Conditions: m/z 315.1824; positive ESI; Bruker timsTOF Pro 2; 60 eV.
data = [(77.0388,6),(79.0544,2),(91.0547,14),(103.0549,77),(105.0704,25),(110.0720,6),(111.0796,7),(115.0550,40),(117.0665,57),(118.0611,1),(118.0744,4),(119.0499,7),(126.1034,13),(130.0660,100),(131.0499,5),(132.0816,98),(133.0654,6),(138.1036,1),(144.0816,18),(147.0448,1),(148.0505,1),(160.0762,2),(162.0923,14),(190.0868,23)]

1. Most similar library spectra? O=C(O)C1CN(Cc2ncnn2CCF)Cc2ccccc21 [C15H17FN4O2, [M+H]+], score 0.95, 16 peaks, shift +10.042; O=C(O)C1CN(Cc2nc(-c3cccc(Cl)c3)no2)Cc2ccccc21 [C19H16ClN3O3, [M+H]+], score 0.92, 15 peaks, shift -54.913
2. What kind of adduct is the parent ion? [M+H]+
3. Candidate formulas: C17H22N4O2 (+2.7 ppm), C12H20F2N8 (-8.8 ppm), C11H27ClN4O4 (+9.7 ppm); 27 CHNOPSFCl formulas within 10 ppm
4. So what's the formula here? C17H22N4O2
5. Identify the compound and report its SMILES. CC(C)c1nnc(CN2Cc3ccccc3C(C(=O)O)C2)n1C
